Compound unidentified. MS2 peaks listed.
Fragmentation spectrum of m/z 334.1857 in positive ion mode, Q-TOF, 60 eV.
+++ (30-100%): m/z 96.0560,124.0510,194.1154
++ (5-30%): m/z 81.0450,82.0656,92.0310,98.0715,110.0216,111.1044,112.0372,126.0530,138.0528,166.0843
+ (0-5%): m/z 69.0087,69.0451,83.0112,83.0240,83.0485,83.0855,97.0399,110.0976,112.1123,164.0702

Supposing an [M+H]+ ion, M works out to 334.1857 - 1.0073 = 333.1784 Da.
formula_candidates=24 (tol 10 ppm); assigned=C14H22F3N5O; error=+2.3 ppm; rdbe=5
What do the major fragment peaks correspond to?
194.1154 C9H15F3N+, loss of C5H8N4O
166.0843 C7H11F3N+, loss of C7H12N4O
138.0528 C5H7F3N+, loss of C9H16N4O
126.0530 C4H7F3N+, loss of C10H16N4O
124.0510 C5H6N3O+, loss of C9H17F3N2
112.0372 C3H5F3N+, loss of C11H18N4O
110.0216 C3H3F3N+, loss of C11H20N4O
98.0715 C4H8N3+, loss of C10H15F3N2O
96.0560 C4H6N3+, loss of C10H17F3N2O
Each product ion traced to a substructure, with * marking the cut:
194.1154 *CCC1CCN(CC(F)(F)F)CC1
166.0843 *C1CCN(CC(F)(F)F)CC1
124.0510 *C(=O)Nc1ccn(C)n1
98.0715 *Nc1ccn(C)n1
Structure: n1(C)ccc(NC(=O)NCCC2CCN(CC(F)(F)F)CC2)n1 (C14H22F3N5O).
